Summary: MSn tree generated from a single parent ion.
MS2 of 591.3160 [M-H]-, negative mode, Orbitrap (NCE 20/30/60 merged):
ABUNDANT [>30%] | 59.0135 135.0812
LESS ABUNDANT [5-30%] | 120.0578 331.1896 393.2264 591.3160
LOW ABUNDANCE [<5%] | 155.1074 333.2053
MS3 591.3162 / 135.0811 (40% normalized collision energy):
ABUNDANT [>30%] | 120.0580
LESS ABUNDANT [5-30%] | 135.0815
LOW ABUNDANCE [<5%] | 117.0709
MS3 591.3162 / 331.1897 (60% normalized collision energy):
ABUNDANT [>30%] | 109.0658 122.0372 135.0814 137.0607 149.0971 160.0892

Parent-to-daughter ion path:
C32H47O10-, minus C23H36O9 gives C9H11O-
C32H47O10-, minus C12H20O6 gives C20H27O4-
formula: C32H48O10
class: Triterpenoids
smiles: O=C(O)CC1C(C(C)(C)C(=O)O)=CCC2C1(C)C(=O)CC1(C)C(C(C)(O)C(=O)CCC(C)(C)OC(C)=O)C(O)CC21C
reported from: Trichosanthes cucumeroides
